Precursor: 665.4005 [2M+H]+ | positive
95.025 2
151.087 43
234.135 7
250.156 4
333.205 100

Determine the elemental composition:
C16H24N6O2
Fragment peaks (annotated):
333.205 C16H25N6O2+, 250.156 C13H20N3O2+, 151.087 C8H11N2O+
SMILES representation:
O(C)C1CC(c2nncn2C)N(C(=O)c2cnn(CC(C)C)c2)C1
MS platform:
Bruker timsTOF Pro 2
Energy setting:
20/40/60 eV combined
Collision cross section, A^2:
253.8
